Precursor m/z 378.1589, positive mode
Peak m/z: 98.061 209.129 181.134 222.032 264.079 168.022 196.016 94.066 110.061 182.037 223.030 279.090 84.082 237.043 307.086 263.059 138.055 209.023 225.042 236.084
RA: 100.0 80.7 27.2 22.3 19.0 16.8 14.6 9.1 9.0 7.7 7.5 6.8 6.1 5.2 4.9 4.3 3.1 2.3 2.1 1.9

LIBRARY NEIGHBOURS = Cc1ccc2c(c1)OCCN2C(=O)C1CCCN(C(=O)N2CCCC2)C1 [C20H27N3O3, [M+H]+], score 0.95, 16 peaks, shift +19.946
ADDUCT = [M+H]+
NEUTRAL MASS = 377.1506
FORMULA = C19H24ClN3O3
FRAGMENTS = 209.129 C11H17N2O2+, 181.134 C10H17N2O+, 98.061 C5H8NO+
DIAGNOSTIC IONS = 84.082 = tetrahydropyridinium (piperidine type)
GROUPS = amide; urea; benzene ring; piperidine; pyrrolidine; aryl chloride
SMILES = O=C(N1CCCC1)N1CCCC(C(=O)N2CCOc3ccc(Cl)cc32)C1
INSTRUMENT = Bruker timsTOF Pro 2
COLLISION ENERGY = 40 eV
CCS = 189.8
